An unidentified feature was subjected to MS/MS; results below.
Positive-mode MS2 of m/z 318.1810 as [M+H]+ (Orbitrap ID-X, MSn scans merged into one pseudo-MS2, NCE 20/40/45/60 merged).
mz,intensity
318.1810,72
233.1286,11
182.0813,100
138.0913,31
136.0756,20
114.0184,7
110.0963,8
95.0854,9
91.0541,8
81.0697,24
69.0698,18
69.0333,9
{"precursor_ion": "C17H24N3O3+", "fragments": "138.0913 C8H12NO+; 136.0756 C8H10NO+; 81.0697 C6H9+", "formula": "C17H23N3O3", "smiles": "O=C(c1coc(C2CCCC2)n1)N1CCC(N2CCCC2=O)C1"}
